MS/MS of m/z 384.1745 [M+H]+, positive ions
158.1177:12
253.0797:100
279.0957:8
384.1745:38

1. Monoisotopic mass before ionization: 383.1667
2. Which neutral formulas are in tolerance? C13H27ClFN7OS (+0.5 ppm), C21H25N3O2S (+1.2 ppm), C11H26FN9OS2 (-3.5 ppm); 38 CHNOPSFCl formulas within 5 ppm
3. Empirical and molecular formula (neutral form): C21H25N3O2S
4. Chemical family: Dibenzothiazepines
5. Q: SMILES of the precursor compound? OCCOCCN1CCN(C2=Nc3ccccc3Sc3ccccc32)CC1
6. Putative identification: quetiapine
7. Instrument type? Orbitrap ID-X
8. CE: NCE 20%
